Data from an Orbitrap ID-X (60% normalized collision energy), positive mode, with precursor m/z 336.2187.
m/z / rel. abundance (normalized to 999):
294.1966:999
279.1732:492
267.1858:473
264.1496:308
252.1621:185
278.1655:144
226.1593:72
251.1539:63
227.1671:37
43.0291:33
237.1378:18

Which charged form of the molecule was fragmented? [M+H]+. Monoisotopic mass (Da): 335.2110. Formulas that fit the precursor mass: C17H34FNS2 (-0.7 ppm), C20H25N5 (+1.3 ppm), C12H26F5N5 (+1.7 ppm), C16H30FNO5 (+1.9 ppm), C12H29N7O2S (+3.2 ppm); 8 CHNOPSFCl formulas within 5 ppm. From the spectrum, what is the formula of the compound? C20H25N5. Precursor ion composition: C20H26N5+. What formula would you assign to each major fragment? 294.1966 C19H24N3+; 279.1732 C18H21N3+; 278.1655 C18H20N3+; 267.1858 C18H23N2+; 252.1621 C17H20N2+; 251.1539 C17H19N2+; 43.0291 CH3N2+. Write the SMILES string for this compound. CC(C)(C)c1ccnc(-c2cc(C(C)(C)C)cc(C(N)=NC#N)n2)c1.
